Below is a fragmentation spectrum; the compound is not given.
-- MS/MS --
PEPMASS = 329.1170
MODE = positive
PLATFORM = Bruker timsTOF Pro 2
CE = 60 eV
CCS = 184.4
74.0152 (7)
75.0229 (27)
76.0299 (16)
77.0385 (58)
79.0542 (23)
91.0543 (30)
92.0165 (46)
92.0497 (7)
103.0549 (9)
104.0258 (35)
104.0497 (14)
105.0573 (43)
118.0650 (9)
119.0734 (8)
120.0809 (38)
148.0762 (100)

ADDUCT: [M+H]+
FORMULA: C14H20N2O5S
SMILES: CC(C)NC(=O)COC(=O)c1ccc(S(=O)(=O)N(C)C)cc1
